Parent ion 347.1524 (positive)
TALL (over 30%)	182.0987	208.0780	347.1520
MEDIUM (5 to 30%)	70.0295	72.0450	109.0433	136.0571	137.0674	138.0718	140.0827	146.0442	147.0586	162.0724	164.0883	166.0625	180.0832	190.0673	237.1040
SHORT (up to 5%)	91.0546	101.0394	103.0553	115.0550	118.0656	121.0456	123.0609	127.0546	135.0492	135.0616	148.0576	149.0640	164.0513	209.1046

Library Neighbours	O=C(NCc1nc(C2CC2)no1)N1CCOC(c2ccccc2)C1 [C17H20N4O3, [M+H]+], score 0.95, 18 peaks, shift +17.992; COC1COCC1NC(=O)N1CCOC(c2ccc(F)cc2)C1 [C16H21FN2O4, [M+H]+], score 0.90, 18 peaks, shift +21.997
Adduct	[M+H]+
Candidate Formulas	C17H19FN4O3 (+2.9 ppm), C13H18N10S (+4.2 ppm), C11H28Cl2N6S (-6.3 ppm), C10H16F2N10O2 (+7.4 ppm); 69 CHNOPSFCl formulas within 10 ppm
Formula	C17H19FN4O3
Fragments	208.0780 C11H11FNO2+; 182.0987 C10H13FNO+; 109.0433 C7H6F+
Groups	urea, benzene ring, morpholine, aryl fluoride
Name	N-[(3-cyclopropyl-1,2,4-oxadiazol-5-yl)methyl]-2-(3-fluorophenyl)morpholine-4-carboxamide
Smiles	c1(C2CN(C(=O)NCc3nc(C4CC4)no3)CCO2)cccc(F)c1
Instrument	Bruker timsTOF Pro 2
Collision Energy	20/40/60 eV combined
Ccs	183.9
